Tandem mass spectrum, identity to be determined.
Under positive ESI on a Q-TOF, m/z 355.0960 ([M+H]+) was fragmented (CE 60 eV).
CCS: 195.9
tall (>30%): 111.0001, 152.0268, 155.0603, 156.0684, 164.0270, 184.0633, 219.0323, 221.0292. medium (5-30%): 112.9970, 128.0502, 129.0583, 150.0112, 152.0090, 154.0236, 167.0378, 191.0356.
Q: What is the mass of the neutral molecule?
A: 354.0884
Q: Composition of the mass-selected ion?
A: C18H16ClN4O2+
Q: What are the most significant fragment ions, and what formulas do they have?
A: 219.0323 C11H8ClN2O+; 191.0356 C11H3N4+; 156.0684 C10H8N2+; 155.0603 C10H7N2+; 111.0001 C6H4Cl+
Q: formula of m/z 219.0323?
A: C11H8ClN2O+
Q: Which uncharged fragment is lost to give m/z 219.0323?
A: C7H8N2O
Q: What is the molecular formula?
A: C18H15ClN4O2
Q: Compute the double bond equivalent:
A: 13
Q: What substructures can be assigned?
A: amide; benzene ring; pyrazole; aryl chloride
Q: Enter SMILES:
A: Cc1c(C(=O)Nc2ccc(C(N)=O)cc2)cnn1-c1cccc(Cl)c1
